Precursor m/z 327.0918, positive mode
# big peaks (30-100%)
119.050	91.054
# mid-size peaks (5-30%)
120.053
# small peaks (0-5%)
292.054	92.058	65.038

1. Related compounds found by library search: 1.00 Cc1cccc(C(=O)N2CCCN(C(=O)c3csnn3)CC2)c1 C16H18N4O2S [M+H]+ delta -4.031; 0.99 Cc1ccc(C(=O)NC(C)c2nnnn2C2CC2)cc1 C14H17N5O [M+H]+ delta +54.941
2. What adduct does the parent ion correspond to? [M+H]+
3. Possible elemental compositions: C16H14N4O2S (+2.4 ppm), C12H20Cl2F4O (+5.5 ppm), C13H20F2O3S2 (+7.1 ppm), C11H12F2N8S (-8.7 ppm), C20H16ClFO (-8.7 ppm); 84 CHNOPSFCl formulas within 10 ppm
4. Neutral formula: C16H14N4O2S
5. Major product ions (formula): 119.050 C8H7O+; 91.054 C7H7+
6. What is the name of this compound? 4-[2-(2-methylbenzamido)-1,3-thiazol-4-yl]-1H-pyrrole-2-carboxamide
7. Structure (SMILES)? c1sc(NC(=O)c2ccccc2C)nc1-c1c[nH]c(C(N)=O)c1
8. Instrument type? Bruker timsTOF Pro 2
9. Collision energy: 40 eV
10. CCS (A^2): 182.1
